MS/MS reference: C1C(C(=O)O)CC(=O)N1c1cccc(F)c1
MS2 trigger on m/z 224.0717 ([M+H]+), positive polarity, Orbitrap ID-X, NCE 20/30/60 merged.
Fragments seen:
>30%	124.0553,224.0718
5-30%	97.0444,178.0661,96.0366
<5%	95.0488,113.0393
